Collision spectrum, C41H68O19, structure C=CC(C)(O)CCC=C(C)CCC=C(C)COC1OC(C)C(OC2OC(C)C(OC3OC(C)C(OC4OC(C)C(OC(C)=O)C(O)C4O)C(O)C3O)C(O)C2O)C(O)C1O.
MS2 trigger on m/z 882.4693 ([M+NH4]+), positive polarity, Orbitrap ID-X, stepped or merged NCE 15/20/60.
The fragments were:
| MZ | Abundance | ion |
| ---: | ---: | ---: |
| 349.2371 | 0.33 | C21H33O4+ |
| 335.1335 | 0.65 | C14H23O9+ |
| 317.1232 | 0.31 | C14H21O8+ |
| 293.1233 | 0.59 | C12H21O8+ |
| 239.0917 | 0.46 | C12H15O5+ |
| 203.1795 | 1.00 | C15H23+ |
| 189.0759 | 0.99 | C8H13O5+ |
| 129.0545 | 0.54 | C6H9O3+ |
| 111.0440 | 0.59 | C6H7O2+ |
| 85.0282 | 0.62 | C4H5O2+ |
| 83.0489 | 0.68 | C5H7O+ |
| 71.0489 | 0.39 | C4H7O+ |
